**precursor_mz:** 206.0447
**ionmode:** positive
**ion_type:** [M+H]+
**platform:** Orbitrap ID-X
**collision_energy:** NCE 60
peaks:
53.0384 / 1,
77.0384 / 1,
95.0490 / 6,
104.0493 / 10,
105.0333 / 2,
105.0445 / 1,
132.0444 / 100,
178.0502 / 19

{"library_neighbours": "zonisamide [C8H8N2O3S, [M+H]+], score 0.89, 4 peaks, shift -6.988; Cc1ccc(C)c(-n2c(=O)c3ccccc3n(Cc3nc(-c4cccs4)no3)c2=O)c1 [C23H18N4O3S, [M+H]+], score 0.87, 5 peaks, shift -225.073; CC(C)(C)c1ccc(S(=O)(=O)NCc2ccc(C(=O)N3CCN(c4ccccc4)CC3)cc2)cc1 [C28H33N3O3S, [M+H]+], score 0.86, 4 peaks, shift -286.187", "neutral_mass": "205.0375", "candidate_formulas": "C10H7NO4 (-0.4 ppm), C8H9F2NOS (+0.6 ppm), C5H8ClN5O2 (+3.8 ppm), C5H10F3NO2S (-4.9 ppm)", "formula": "C10H7NO4", "precursor_ion": "C10H8NO4+", "fragments": "178.0502 C9H8NO3+; 132.0444 C8H6NO+", "rdbe": "8", "class": "Organoheterocyclic compounds > Quinolines and derivatives > Quinoline carboxylic acids", "smiles": "O=C(O)c1cc(=O)c2cccc(O)c2[nH]1", "name": "Xanthurenic acid"}
